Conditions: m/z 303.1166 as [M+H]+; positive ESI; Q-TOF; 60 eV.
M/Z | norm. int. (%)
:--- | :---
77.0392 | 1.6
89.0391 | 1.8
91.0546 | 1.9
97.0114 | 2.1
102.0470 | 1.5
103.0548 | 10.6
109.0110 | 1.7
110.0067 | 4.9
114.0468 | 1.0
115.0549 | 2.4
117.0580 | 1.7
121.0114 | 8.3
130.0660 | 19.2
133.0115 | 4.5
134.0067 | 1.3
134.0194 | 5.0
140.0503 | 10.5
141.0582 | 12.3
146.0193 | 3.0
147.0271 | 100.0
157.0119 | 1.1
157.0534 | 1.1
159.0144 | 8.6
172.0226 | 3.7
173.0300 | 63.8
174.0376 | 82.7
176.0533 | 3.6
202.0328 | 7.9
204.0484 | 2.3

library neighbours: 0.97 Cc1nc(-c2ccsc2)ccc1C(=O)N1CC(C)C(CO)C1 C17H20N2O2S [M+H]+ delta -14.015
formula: C16H18N2O2S
precursor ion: C16H19N2O2S+
smiles: C1(C)(O)CCN(C(=O)c2ccc(-c3ccsc3)nc2C)C1
